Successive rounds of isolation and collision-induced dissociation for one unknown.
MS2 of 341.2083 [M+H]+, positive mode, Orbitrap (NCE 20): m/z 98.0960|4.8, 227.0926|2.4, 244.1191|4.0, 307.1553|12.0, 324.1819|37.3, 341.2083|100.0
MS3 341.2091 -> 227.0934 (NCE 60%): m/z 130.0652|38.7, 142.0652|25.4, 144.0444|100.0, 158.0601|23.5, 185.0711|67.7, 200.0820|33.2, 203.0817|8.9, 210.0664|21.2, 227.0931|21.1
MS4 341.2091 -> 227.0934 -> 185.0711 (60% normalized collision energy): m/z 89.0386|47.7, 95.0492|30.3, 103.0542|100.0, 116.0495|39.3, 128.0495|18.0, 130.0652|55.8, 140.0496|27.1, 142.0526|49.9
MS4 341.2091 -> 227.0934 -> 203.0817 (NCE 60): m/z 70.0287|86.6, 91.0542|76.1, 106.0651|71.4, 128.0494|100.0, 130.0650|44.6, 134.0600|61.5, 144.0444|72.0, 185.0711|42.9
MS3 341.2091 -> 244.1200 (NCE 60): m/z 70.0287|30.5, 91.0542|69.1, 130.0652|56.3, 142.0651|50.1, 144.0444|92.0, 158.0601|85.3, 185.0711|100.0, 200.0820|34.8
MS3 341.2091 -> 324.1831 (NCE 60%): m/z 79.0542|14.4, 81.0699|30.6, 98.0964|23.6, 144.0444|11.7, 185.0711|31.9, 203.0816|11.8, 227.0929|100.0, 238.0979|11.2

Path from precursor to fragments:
C18H25N6O+ -(C6H14N2)-> C12H11N4O+ -(CH2N2)-> C11H9N2O+
C18H25N6O+ -(C6H11N)-> C12H14N5O+
C18H25N6O+ -(H3N)-> C18H22N5O+
FORMULA: C18H24N6O
CLASS: Organoheterocyclic compounds > Diazines > Pyrimidines and pyrimidine derivatives
SMILES: Cc1cccc(Nc2nc(NC3CCCCC3N)ncc2C(N)=O)c1
